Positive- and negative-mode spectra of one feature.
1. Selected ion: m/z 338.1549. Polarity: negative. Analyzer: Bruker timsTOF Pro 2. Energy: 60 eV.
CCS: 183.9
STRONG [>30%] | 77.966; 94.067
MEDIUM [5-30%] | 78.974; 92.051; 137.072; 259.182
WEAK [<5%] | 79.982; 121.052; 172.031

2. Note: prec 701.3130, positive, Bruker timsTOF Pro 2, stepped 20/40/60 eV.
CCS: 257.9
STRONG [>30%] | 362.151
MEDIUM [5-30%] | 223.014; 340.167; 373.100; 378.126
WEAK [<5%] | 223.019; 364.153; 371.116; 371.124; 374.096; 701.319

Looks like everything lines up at 339.1622 from 338.1549 as [M-H]-; 339.1619 from 701.3130 as [2M+Na]+ neutral.
{"formula": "C16H25N3O3S", "fragments": "from the [2M+Na]+ precursor, 362.151 C16H25N3NaO3S+, 223.014 C7H8N2NaO3S+", "smiles": "Cc1[nH]c(C(=O)N2CCCC2C2CCCC2)c(C)c1S(N)(=O)=O"}
